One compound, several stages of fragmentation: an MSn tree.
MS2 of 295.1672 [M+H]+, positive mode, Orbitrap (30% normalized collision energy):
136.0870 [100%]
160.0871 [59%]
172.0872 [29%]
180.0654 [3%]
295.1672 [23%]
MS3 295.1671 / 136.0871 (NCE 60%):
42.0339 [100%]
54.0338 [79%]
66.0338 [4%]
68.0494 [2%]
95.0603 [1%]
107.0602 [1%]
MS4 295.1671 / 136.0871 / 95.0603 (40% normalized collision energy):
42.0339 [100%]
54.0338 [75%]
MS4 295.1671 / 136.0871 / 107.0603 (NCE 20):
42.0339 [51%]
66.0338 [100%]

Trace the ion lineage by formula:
C16H19N6+, minus C9H9N3 gives C7H10N3+, minus C2H3N gives C5H7N2+
C16H19N6+, minus C9H9N3 gives C7H10N3+, minus CH3N gives C6H7N2+
formula: C16H18N6
smiles: Cc1cc(NCc2nnc(-c3ccccc3)n2C)nc(C)n1
